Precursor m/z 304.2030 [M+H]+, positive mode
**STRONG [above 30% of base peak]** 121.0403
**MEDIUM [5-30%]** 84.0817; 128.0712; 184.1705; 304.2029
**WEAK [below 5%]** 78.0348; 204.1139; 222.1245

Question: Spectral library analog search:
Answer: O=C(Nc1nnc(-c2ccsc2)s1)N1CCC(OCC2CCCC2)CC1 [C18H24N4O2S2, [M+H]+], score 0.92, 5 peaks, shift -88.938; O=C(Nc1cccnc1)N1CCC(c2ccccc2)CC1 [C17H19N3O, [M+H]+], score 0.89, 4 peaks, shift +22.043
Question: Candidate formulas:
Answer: C14H26FN3O3 (-0.3 ppm), C17H25N3O2 (+3.5 ppm), C10H22FN9O (+8.5 ppm); 12 CHNOPSFCl formulas within 10 ppm
Question: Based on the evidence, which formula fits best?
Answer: C17H25N3O2
Question: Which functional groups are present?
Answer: urea, pyridine, piperidine
Question: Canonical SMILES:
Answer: O=C(Nc1cccnc1)N1CCC(OC2CCCCC2)CC1
Question: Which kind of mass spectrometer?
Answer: Bruker timsTOF Pro 2
Question: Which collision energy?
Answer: stepped 20/40/60 eV
Question: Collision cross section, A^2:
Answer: 186.3
